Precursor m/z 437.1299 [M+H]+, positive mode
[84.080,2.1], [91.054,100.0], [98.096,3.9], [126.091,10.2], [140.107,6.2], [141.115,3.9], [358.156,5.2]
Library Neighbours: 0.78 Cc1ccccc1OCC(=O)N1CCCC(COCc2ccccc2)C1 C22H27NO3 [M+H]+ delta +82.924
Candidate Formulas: C21H25ClN2O4S (+0.6 ppm), C17H15F3N8O3 (+1.6 ppm), C17H18F2N8O2S (-3.5 ppm), C22H26ClFN2S2 (+3.7 ppm); 131 CHNOPSFCl formulas within 5 ppm
Formula: C21H25ClN2O4S
Fragments: 140.107 C8H14NO+, 126.091 C7H12NO+, 91.054 C7H7+
Diagnostic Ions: 91.054 = benzyl/tropylium
Smiles: O=C(COc1ccc(S(=O)(=O)NCc2ccccc2)cc1Cl)N1CCCCCC1
Instrument: Orbitrap ID-X
Collision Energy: NCE 30
